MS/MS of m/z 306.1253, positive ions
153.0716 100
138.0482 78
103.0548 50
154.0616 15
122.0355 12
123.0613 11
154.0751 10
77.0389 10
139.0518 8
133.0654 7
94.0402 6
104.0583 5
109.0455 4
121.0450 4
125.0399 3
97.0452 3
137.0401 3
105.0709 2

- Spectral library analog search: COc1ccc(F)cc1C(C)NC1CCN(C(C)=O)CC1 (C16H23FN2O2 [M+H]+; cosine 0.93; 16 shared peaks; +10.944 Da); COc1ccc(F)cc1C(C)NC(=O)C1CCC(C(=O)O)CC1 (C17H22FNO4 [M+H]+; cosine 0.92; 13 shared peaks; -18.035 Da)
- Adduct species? [M+H]+
- Which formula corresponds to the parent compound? C15H16FN3O3
- Any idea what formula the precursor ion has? C15H17FN3O3+
- Annotate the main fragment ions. 154.0616 C6H8N3O2+, 153.0716 C9H10FO+, 123.0613 C8H8F+, 94.0402 C4H4N3+, 77.0389 C6H5+
- Can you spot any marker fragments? 109.0455 = fluorobenzyl; 77.0389 = phenyl
- SMILES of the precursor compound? COC(=O)c1ccc(NC(C)c2cc(F)ccc2OC)nn1
- MS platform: Bruker timsTOF Pro 2
- Collision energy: 40 eV
- CCS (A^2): 170.0
